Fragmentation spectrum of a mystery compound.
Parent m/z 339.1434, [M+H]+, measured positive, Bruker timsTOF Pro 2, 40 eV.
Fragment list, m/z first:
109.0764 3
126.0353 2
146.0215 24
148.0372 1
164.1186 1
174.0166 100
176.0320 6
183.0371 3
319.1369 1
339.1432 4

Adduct [M+H]+ -> M = 339.1434 - 1.0073 = 338.1361 Da
Of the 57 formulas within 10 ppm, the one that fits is C16H17F3N4O (+2.0 ppm, RDBE 9).
Going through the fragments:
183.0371 C8H5F2N2O+, loss of C8H13FN2
176.0320 C7H5F3NO+, loss of C9H13N3
174.0166 C7H3F3NO+, loss of C9H15N3
146.0215 C6H3F3N+, loss of C10H15N3O
109.0764 C6H9N2+, loss of C10H9F3N2O
Substructures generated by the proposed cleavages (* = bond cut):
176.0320 *C(=O)c1cnccc1C(F)(F)F
174.0166 *C(=O)c1cnccc1C(F)(F)F
146.0215 *c1cnccc1C(F)(F)F
Candidate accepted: Cn1nccc1C1CCN(C(=O)c2cnccc2C(F)(F)F)CC1, C16H17F3N4O.
